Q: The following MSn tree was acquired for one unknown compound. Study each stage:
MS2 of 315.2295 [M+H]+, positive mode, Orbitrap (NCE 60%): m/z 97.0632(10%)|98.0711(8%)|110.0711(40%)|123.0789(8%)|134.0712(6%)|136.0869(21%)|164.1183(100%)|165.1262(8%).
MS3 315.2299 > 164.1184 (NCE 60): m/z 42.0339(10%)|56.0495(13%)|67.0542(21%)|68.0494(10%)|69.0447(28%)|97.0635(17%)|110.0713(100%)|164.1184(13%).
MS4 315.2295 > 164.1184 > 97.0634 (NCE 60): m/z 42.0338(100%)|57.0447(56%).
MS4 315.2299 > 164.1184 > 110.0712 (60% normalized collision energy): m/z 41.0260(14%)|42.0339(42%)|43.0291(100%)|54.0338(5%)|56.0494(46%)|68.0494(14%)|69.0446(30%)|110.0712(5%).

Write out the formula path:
C17H27N6+ -(C8H13N3)-> C9H14N3+ -(C5H7)-> C4H7N3+
C17H27N6+ -(C8H13N3)-> C9H14N3+ -(C4H6)-> C5H8N3+
Q: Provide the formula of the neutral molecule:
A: C17H26N6
Q: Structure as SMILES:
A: C(c1cc(N2CCC(Cc3nncn3C)CC2)ncn1)C(C)C
